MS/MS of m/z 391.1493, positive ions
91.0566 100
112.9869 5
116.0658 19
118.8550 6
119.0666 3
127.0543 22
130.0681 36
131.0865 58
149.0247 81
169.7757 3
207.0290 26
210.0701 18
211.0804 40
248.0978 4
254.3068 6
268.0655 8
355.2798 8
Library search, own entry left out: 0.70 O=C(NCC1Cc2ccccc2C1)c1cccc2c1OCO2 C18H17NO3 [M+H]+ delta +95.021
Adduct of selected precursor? [M+H]+
Computed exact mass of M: 390.1413
Molecular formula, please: C20H23FN2O3S
Proposed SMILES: O=S(=O)(c1cc(NCc2ccccc2C2CC2)ccc1F)N1CCOCC1
Instrument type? Bruker timsTOF Pro 2
Energy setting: 60 eV
Collision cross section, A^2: 211.4
